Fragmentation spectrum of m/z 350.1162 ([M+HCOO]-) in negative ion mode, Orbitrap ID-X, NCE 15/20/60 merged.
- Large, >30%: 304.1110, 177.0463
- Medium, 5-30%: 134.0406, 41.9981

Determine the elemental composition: C15H16FN3O3. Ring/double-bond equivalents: 9. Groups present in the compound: amide; alcohol; benzene ring; indole; piperidine; aryl fluoride. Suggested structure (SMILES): NC(=O)C1(O)CCN(C(=O)c2cc3c(F)cccc3[nH]2)CC1.
